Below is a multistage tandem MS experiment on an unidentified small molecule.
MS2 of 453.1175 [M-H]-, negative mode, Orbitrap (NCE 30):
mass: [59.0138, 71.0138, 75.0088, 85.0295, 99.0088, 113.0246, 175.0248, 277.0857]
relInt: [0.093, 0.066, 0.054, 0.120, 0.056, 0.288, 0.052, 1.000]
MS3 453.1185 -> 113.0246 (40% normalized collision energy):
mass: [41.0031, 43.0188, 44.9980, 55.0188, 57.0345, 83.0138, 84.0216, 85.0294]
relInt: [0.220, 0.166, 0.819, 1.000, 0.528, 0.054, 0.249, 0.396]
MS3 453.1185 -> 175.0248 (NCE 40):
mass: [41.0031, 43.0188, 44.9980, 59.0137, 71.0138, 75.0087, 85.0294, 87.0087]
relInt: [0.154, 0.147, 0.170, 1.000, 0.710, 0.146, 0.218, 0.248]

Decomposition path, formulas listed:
C24H21O9- -(C19H16O6)-> C5H5O3-
C24H21O9- -(C18H14O3)-> C6H7O6-
Provide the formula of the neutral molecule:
C24H22O9
What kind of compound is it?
Benzene and substituted derivatives / Terphenyls
Canonical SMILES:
O=C(O)C1OC(Oc2c(-c3ccccc3)cc(O)c(-c3ccccc3)c2O)C(O)C(O)C1O
Proper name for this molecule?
Echoside C
